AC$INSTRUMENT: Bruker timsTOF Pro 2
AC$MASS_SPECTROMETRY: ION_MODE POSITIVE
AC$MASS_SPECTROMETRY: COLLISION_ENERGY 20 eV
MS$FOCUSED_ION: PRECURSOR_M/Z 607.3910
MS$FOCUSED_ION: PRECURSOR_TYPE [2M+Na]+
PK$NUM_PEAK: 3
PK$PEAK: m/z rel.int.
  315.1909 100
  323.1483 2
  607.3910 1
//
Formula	C14H24N6O
